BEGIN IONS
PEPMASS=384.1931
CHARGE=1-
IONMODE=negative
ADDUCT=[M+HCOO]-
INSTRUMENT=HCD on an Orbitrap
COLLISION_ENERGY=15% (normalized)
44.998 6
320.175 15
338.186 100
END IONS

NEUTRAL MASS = 339.1947
CANDIDATE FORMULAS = C11H27FN7O2P (+0.3 ppm), C20H25N3O2 (+0.6 ppm), C10H23F2N9O2 (+1.8 ppm), C18H30NO3P (-4.2 ppm); 15 CHNOPSFCl formulas within 5 ppm
FORMULA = C20H25N3O2
FRAGMENTS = 338.186 C20H24N3O2-, 320.175 C20H22N3O-
CLASS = Benzene and substituted derivatives / Anilides
SMILES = Cc1ccc(C(=O)NCCCCCC(=O)Nc2ccccc2N)cc1
